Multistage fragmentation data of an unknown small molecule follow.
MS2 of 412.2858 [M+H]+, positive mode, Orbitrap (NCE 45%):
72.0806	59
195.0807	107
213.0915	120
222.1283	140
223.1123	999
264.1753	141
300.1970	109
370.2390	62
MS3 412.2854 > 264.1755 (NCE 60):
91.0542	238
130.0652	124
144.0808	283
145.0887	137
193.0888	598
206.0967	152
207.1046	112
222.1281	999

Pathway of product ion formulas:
C26H38NO3+ -(C7H16O3)-> C19H22N+
- Anyone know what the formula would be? C26H37NO3
- What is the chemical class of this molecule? Diphenylmethanes
- Structure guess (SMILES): CC(C)C(=O)Oc1ccc(CO)cc1C(CCN(C(C)C)C(C)C)c1ccccc1
- Identity: Fesoterodine
